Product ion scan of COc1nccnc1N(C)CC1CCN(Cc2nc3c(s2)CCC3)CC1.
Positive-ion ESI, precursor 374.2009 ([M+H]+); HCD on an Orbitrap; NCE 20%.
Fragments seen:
tall (> 30 %): 235.1263 [C13H19N2S+] | medium (5–30 %): 98.0962 [C6H12N+] 138.0371 [C7H8NS+] 374.2007 [C19H28N5OS+]
